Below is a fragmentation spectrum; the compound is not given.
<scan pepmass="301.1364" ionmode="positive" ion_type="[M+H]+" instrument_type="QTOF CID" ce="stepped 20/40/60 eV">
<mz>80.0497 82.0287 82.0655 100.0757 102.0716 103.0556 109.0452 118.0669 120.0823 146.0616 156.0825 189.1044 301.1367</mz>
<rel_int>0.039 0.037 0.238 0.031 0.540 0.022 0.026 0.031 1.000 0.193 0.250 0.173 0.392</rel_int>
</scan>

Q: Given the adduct [M+H]+, what is the neutral mass? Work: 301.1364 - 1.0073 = 300.1291 Da.
Note: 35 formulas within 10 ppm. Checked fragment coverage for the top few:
C14H18F2N2O3 +1.9 ppm, 100%
C10H17FN8S +3.4 ppm, 100%
C14H21FN2O2S -5.5 ppm, 100%
C17H17FN2O2 +5.7 ppm, 100%
C7H15F3N8O2 +7.1 ppm, 99%
Both C14H18F2N2O3 and C10H17FN8S annotate the same product ions, yet the formula is C14H18F2N2O3 (+1.9 ppm, RDBE 6).
Top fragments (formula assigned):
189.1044 C8H14FN2O2+, loss of C6H5FO
146.0616 C6H9FNO2+, loss of C8H10FNO
120.0823 C5H11FNO+, loss of C9H8FNO2
102.0716 C5H9FN+, loss of C9H10FNO3
82.0655 C5H8N+, loss of C9H11F2NO3
82.0287 C4H4NO+, loss of C10H15F2NO2
80.0497 C5H6N+, loss of C9H13F2NO3
Substructure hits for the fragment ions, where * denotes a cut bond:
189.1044 *CCNC(=O)N1CC(F)CC1CO
146.0616 *C(=O)N1CC(F)CC1CO
120.0823 *N1CC(F)CC1CO
102.0716 *CC1CC(F)CN1*
This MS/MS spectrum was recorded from O=C(NCCOc1cccc(F)c1)N1CC(F)CC1CO, which has the formula C14H18F2N2O3.
